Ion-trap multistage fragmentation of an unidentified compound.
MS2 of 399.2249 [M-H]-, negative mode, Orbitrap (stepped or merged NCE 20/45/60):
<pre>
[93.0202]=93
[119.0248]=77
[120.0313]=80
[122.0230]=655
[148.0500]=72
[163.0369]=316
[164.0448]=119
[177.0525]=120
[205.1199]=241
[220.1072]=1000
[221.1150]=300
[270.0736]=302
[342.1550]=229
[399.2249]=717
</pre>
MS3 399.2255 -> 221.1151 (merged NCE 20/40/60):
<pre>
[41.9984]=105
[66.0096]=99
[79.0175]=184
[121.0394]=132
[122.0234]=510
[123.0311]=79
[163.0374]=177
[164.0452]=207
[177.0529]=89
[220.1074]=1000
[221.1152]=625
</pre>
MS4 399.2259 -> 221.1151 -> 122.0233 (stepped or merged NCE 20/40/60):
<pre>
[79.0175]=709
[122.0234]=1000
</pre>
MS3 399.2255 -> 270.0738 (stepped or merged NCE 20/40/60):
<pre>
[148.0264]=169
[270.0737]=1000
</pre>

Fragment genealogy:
C19H27N8O2- -(C10H14N2O)-> C9H13N6O-
C19H27N8O2- -(C8H19N)-> C11H8N7O2-
Question: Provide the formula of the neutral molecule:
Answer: C19H28N8O2
Question: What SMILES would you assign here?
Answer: CCCCNc1nc(N)c2[nH]c(=O)n(Cc3ccc(OCCN(C)C)nc3)c2n1
